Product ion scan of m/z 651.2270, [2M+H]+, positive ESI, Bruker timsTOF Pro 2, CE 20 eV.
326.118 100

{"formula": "C14H19N3O4S"}
